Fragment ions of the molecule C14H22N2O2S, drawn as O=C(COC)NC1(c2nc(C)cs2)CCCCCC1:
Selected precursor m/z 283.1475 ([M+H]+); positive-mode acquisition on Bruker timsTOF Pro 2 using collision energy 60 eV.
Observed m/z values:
**intense [30-100%]** 112.022 / 113.030 / 126.038
**moderate [5-30%]** 70.995 / 72.003 / 73.011 / 79.054 / 81.070 / 95.086 / 100.022 / 137.030 / 138.037 / 140.053 / 150.037 / 152.053 / 164.053
CCS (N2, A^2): 163.3
